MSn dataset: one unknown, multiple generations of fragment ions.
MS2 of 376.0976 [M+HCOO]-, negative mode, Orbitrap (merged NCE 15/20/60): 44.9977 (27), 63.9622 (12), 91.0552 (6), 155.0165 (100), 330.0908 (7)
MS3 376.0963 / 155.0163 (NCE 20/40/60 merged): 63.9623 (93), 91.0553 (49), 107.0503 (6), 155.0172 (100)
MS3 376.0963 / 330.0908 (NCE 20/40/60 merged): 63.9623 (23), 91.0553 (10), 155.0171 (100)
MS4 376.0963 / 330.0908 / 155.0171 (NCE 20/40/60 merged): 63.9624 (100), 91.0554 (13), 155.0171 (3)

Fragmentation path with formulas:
C17H18N3O5S-, minus C10H11N3O3 gives C7H7O2S-
C17H18N3O5S-, minus CH2O2 gives C16H16N3O3S-, minus C9H9N3O gives C7H7O2S-
Which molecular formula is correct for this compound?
C16H17N3O3S
Report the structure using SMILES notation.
Cc1ccc(S(=O)(=O)N2c3ccccc3NCC2C(N)=O)cc1
